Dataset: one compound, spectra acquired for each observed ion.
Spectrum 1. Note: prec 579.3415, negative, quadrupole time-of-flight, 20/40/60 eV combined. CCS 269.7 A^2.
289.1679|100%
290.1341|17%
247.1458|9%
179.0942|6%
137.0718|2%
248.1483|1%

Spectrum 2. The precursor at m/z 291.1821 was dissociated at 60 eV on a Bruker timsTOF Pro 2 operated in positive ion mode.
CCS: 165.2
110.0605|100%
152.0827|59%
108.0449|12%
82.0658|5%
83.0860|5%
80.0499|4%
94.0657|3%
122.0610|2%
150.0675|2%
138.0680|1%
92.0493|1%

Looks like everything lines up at 290.1744 from 579.3415 as [2M-H]-; 290.1748 from 291.1821 as [M+H]+ neutral.
{"formula": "C15H22N4O2", "fragments": "from the [2M-H]- precursor, 289.1679 C15H21N4O2-, 179.0942 C8H11N4O-", "smiles": "C=C(C)CC(C)C(=O)N1CCC(c2cc(O)nc(N)n2)C1"}
